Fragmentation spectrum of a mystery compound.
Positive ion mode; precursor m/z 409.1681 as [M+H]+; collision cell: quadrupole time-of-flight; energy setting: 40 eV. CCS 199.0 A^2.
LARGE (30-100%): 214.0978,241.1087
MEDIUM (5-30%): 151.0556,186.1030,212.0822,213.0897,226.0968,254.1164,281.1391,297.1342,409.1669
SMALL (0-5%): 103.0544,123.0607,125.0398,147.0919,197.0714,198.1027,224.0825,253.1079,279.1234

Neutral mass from [M+H]+: 409.1681 - 1.0073 = 408.1608 Da.
10 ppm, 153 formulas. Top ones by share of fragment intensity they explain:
C15H21FN10OS +0.9 ppm, 100%
C20H26FN2O4P -1.5 ppm, 100%
C22H21FN4O3 +2.6 ppm, 100%
Coverage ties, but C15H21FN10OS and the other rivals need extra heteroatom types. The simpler C22H21FN4O3 is right (+2.6 ppm; RDBE 14).
Consistent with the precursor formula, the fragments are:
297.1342 C16H17N4O2+, loss of C6H5FO
281.1391 C16H17N4O+, loss of C6H5FO2
253.1079 C14H13N4O+, loss of C8H9FO2
241.1087 C13H13N4O+, loss of C9H9FO2
151.0556 C9H8FO+, loss of C13H14N4O2
125.0398 C7H6FO+, loss of C15H16N4O2
123.0607 C8H8F+, loss of C14H14N4O3
Candidate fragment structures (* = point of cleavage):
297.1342 *CC(O)Cn1cnc2c(cnn2-c2cc(C)cc(C)c2)c1=O
281.1391 *CC(*)Cn1cnc2c(cnn2-c2cc(C)cc(C)c2)c1=O
253.1079 *Cn1cnc2c(cnn2-c2cc(C)cc(C)c2)c1=O
241.1087 *n1cnc2c(cnn2-c2cc(C)cc(C)c2)c1=O
Answer: C22H21FN4O3, Cc1cc(C)cc(-n2ncc3c(=O)n(CC(O)COc4ccc(F)cc4)cnc32)c1
Exact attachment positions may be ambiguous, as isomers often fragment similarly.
